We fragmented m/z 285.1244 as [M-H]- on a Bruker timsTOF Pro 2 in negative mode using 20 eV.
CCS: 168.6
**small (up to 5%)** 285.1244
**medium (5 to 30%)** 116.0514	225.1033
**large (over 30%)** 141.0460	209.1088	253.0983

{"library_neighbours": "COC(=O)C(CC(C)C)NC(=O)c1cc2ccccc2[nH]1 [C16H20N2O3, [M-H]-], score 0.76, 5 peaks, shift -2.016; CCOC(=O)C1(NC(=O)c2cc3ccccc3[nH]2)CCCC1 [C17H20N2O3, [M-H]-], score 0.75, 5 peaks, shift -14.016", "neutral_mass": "286.1317", "candidate_formulas": "C16H18N2O3 (-0.2 ppm), C9H15FN8O2 (+5.2 ppm), C10H20F2N2O5 (-8.2 ppm), C7H23N6O2PS (-8.4 ppm), C8H23ClN6OS (-9.0 ppm); 31 CHNOPSFCl formulas within 10 ppm", "formula": "C16H18N2O3", "smiles": "COC(=O)C1(NC(=O)c2cccc3cc[nH]c23)CCCC1"}
